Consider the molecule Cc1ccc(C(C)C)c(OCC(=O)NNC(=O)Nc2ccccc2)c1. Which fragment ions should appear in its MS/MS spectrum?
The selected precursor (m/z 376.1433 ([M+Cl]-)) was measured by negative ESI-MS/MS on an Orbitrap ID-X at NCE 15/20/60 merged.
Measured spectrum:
{"ions": [[149.0963,100],[340.1658,73],[221.1287,36]]}
